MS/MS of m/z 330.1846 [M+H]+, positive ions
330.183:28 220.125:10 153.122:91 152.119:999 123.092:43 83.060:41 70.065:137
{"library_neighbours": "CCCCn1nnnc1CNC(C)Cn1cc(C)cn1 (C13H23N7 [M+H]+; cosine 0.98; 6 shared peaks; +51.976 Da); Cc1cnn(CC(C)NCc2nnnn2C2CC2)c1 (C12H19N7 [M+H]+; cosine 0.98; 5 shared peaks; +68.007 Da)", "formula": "C16H20FN7", "groups": "secondary amine, benzene ring, pyrazole, aryl fluoride", "smiles": "Cc1ccc(F)c(-n2nnnc2CNC(C)Cn2cc(C)cn2)c1", "instrument": "Bruker timsTOF Pro 2", "collision_energy": "20 eV", "ccs": "178.6"}
